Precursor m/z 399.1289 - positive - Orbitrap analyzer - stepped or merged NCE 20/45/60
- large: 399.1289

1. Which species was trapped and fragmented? [M+Na]+
2. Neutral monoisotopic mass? 376.1399
3. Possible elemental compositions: C20H19F3N2O2 (-0.5 ppm), C14H27ClF2N2O3S (-0.6 ppm), C15H25FN4O2S2 (-1.6 ppm), C15H17FN8O3 (-2.9 ppm), C23H21FN2S (-3.4 ppm); 55 CHNOPSFCl formulas within 5 ppm
4. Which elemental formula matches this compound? C20H19F3N2O2
